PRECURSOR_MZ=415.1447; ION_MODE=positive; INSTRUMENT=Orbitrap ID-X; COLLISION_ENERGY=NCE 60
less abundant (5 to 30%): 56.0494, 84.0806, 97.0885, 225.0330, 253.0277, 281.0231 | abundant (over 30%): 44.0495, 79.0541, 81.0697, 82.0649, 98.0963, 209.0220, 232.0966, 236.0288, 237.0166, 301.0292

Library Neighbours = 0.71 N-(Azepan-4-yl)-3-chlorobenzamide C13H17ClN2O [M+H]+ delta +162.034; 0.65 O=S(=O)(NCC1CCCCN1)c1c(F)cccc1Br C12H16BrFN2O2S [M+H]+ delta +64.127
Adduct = [M+H]+
Formula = C17H20F6N2O3
Class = Benzene and substituted derivatives / Benzoic acids and derivatives
Smiles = O=C(NCC1CCCCN1)c1cc(OCC(F)(F)F)ccc1OCC(F)(F)F
Name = flecainide
